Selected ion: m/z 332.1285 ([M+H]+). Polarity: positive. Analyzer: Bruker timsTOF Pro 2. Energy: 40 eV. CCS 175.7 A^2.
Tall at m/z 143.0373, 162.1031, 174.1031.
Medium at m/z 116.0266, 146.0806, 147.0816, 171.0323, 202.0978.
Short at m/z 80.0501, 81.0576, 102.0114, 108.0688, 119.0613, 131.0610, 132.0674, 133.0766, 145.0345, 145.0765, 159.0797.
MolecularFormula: C16H18ClN5O. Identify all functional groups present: amide, benzene ring, imidazole, pyrazole, aryl chloride. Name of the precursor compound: 2-(4-chloro-3,5-dimethyl-1H-pyrazol-1-yl)-N-methyl-N-(1-methyl-1H-1,3-benzodiazol-2-yl)acetamide. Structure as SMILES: Cc1nn(CC(=O)N(C)c2nc3ccccc3n2C)c(C)c1Cl.
